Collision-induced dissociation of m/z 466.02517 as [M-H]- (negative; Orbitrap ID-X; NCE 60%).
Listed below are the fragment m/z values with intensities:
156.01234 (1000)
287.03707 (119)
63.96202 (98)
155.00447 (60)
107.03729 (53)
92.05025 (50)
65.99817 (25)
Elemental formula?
C20H13ClF3N3O3S
Compound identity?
Lp-PLA2-IN-3
Predicted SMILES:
N#Cc1cc(NS(=O)(=O)c2ccc(N)cc2)ccc1Oc1ccc(Cl)c(C(F)(F)F)c1
